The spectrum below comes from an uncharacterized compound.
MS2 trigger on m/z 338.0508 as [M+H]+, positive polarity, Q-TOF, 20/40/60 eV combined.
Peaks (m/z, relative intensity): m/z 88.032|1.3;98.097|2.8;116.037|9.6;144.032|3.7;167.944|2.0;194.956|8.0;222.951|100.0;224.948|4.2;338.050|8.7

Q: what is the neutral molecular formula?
C14H16BrN3O2
Q: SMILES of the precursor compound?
O=C(c1cnn2cccc(Br)c12)N1CCCC(O)CC1
